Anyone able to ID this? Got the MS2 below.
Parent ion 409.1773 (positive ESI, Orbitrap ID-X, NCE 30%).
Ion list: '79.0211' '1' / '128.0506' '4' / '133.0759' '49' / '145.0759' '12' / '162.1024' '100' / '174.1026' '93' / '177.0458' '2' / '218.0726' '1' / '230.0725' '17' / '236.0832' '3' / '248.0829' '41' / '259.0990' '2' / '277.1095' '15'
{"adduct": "[M+H]+", "formula": "C21H21FN6O2", "smiles": "O=C(NCc1ncccc1F)c1coc(CCNCCc2nc3ccccc3[nH]2)n1"}
